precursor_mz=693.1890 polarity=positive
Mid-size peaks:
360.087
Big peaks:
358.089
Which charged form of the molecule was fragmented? [2M+Na]+. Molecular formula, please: C17H18FNO3S. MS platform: Bruker timsTOF Pro 2. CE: 20 eV. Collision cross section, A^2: 263.5.
